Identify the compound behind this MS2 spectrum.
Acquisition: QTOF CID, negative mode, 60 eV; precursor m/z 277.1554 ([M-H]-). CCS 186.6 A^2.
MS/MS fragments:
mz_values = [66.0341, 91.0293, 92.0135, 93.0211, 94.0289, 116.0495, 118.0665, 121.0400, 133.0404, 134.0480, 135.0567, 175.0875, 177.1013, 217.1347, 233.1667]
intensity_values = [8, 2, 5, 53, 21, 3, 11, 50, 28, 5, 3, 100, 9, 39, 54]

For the [M-H]- case the neutral comes to 277.1554 + 1.0073 = 278.1627 Da.
12 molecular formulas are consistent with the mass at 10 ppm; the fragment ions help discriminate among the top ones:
C15H22N2O3 -1.3 ppm, 100%
C9H23N6O2P +2.4 ppm, 73%
C8H19FN8O2 +4.2 ppm, 60%
C13H27O4P -7.3 ppm, 50%
C11H18N8O +8.3 ppm, 86%
m/z 233.1667: C14H21N2O- (C15H22N2O3); unassigned (C11H18N8O).
The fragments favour C15H22N2O3 (-1.3 ppm; RDBE 6).
Formulas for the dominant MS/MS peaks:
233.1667 C14H21N2O-, loss of carbon dioxide (CO2)
217.1347 C13H17N2O-, loss of C2H4O2
177.1013 C10H13N2O-, loss of C5H8O2
175.0875 C10H11N2O-, loss of C5H10O2
133.0404 C7H5N2O-, loss of C8H16O2
121.0400 C6H5N2O-, loss of C9H16O2
94.0289 C5H4NO-, loss of C10H17NO2
93.0211 C5H3NO-, loss of C10H18NO2
66.0341 C4H4N-, loss of C11H17NO3
Interpreted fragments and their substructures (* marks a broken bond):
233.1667 *c1cc(C(=O)N2CCC(C(C)(C)C)CC2)c[nH]1
177.1013 *c1cc(C(=O)N2CCC(*)CC2)c[nH]1
175.0875 *c1cc(C(=O)N2CCC(*)CC2)c[nH]1
66.0341 *c1c[nH]c(*)c1
Assigned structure CC(C)(C)C1CCN(C(=O)c2c[nH]c(C(=O)O)c2)CC1; molecular formula C15H22N2O3.
